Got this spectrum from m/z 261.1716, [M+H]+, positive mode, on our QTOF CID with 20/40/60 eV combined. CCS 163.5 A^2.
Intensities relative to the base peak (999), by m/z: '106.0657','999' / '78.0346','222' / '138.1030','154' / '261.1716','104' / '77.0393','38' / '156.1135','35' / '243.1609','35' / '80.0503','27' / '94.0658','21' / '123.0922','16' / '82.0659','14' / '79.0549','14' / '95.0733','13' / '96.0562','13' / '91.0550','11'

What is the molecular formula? C14H20N4O. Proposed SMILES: CC(C)C(O)Cc1cn(C(C)c2ccccn2)nn1. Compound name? 3-methyl-1-{1-[(1S)-1-(pyridin-2-yl)ethyl]-1H-1,2,3-triazol-4-yl}butan-2-ol.
